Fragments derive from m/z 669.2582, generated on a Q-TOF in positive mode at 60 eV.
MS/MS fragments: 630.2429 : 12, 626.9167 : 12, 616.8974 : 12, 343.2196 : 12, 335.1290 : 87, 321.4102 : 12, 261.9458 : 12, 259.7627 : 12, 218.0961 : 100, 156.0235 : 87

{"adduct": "[2M+H]+", "formula": "C16H16F2N4O2", "rdbe": "10"}
